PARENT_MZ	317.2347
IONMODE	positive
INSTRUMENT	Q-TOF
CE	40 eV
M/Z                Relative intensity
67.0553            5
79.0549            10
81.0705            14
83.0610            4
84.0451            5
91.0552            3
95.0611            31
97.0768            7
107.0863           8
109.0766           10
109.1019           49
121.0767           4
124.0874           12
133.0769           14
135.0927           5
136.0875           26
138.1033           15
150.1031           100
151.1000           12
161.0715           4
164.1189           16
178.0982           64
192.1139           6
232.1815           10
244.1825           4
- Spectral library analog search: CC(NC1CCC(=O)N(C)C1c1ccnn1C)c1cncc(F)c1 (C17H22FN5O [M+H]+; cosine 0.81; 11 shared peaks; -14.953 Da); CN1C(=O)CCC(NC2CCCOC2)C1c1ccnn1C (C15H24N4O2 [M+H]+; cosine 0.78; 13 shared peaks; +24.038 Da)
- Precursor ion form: [M+H]+
- what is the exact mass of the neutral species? 316.2263
- So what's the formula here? C18H28N4O
- What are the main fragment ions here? 178.0982 C9H12N3O+; 150.1031 C8H12N3+; 136.0875 C7H10N3+; 109.1019 C8H13+; 95.0611 C5H7N2+
- how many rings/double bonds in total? 7
- Compound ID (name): (5R,6R)-1-methyl-6-(1-methyl-1H-pyrazol-5-yl)-5-({spiro[2.5]octan-6-yl}amino)piperidin-2-one
- Structural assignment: C1(=O)CCC(NC2CCC3(CC2)CC3)C(c2ccnn2C)N1C
